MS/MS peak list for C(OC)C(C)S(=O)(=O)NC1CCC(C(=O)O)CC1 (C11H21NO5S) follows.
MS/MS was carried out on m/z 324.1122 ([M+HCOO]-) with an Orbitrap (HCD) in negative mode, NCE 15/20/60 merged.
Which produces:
[278.1066,999] C11H20NO5S- | [246.0801,27] C10H16NO4S- | [162.0598,24] C6H12NO2S- | [152.0390,52] C4H10NO3S- | [142.0875,187] C7H12NO2- | [79.9811,72] H2NO2S- | [64.9701,40] HO2S- | [63.9623,107] O2S-
